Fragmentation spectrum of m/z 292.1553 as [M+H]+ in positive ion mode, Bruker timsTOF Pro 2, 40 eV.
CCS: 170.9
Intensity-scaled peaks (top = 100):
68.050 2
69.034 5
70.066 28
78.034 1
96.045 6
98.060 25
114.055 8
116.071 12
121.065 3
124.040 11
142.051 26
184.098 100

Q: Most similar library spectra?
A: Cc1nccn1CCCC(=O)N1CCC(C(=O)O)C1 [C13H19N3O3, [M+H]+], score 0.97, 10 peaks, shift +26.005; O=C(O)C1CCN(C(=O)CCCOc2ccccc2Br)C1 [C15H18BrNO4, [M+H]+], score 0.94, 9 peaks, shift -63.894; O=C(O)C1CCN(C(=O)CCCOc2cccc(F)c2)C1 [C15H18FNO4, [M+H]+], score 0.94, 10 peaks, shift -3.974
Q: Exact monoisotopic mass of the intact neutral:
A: 291.1471
Q: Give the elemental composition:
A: C16H21NO4
Q: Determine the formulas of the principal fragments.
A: 184.098 C9H14NO3+; 142.051 C6H8NO3+; 70.066 C4H8N+
Q: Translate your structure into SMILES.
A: N1(C(=O)CCCOc2ccccc2C)CCC(C(=O)O)C1
